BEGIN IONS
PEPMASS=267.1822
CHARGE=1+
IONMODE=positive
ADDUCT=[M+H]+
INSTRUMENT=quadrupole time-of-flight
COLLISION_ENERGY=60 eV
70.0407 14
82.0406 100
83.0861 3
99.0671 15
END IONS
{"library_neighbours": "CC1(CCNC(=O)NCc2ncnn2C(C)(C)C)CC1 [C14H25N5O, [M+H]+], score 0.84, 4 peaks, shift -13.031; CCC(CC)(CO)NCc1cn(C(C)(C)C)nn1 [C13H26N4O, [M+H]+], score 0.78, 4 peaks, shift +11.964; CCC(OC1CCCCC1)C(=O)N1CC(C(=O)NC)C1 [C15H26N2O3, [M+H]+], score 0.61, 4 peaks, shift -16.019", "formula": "C13H22N4O2", "fragments": "99.0671 C3H7N4+, 82.0406 C3H4N3+, 70.0407 C2H4N3+", "smiles": "CCC(OC1CCCCC1)C(=O)NCc1nnc[nH]1"}
